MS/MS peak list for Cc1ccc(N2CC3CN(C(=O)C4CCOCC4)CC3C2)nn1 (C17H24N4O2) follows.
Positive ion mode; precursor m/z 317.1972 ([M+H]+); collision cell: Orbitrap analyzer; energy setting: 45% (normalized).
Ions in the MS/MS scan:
43.018 ... 43
57.070 ... 64
67.054 ... 119
85.065 ... 142
95.060 ... 27
140.107 ... 20
160.087 ... 28
205.145 ... 1000
317.197 ... 271
